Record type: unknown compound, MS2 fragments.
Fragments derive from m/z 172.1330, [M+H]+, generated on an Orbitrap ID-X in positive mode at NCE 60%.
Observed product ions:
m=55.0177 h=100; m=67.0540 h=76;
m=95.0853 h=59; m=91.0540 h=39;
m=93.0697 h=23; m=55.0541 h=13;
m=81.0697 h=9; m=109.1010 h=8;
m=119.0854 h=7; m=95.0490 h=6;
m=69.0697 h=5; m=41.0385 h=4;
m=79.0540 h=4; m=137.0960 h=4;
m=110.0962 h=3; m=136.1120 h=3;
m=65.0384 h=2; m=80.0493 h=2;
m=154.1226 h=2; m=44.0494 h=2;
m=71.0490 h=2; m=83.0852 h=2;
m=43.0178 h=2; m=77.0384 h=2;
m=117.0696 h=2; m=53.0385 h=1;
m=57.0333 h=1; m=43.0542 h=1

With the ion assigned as [M+H]+, the free molecule has mass 172.1330 - 1.0073 = 171.1257.
The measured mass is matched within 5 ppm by C9H17NO2 alone (-1.2 ppm, RDBE 2).
Fragment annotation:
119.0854 C9H11+, loss of H7NO2
109.1010 C8H13+, loss of CH5NO2
95.0853 C7H11+, loss of C2H7NO2
95.0490 C6H7O+, loss of C3H11NO
93.0697 C7H9+, loss of C2H9NO2
81.0697 C6H9+, loss of C3H9NO2
67.0540 C5H7+, loss of C4H11NO2
55.0541 C4H7+, loss of C5H11NO2
55.0177 C3H3O+, loss of C6H15NO
Pretty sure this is gabapentin, C9H17NO2, SMILES NCC1(CC(=O)O)CCCCC1.
